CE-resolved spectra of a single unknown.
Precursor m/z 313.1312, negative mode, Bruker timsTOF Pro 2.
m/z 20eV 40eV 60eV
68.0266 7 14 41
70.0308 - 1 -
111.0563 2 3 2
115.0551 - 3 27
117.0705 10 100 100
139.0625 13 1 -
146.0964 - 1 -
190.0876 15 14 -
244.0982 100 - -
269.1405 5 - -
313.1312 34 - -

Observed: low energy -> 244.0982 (C14H14NO3-) base peak; high energy -> 117.0705 (C9H9-) base peak.
- Adduct: [M-H]-
- Major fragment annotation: 244.0982 C14H14NO3-, 190.0876 C11H12NO2-, 139.0625 C5H7N4O-, 117.0705 C9H9-, 115.0551 C9H7-, 68.0266 C2H2N3-
- Chemical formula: C16H18N4O3
- Any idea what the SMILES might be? O=C(O)C1CN(C(=O)CCn2ccnn2)CC1c1ccccc1
